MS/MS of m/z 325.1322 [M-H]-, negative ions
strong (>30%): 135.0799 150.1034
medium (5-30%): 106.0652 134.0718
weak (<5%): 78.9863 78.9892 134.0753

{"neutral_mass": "326.1413", "candidate_formulas": "C10H18N10OS (+2.8 ppm), C16H26Cl2F2 (+4.6 ppm), C14H22N4O3S (-5.5 ppm), C11H19N8O2P (+8.0 ppm), C10H15FN10O2 (+9.6 ppm); 44 CHNOPSFCl formulas within 10 ppm", "formula": "C14H22N4O3S", "precursor_ion": "C14H21N4O3S-", "fragments": "150.1034 C8H12N3-, 134.0718 C7H8N3-, 106.0652 C7H8N-", "smiles": "CC1(NC(=O)Nc2ccc(C(C)(C)C)nn2)CCS(=O)(=O)C1", "instrument": "Bruker timsTOF Pro 2", "collision_energy": "60 eV", "ccs": "185.2"}
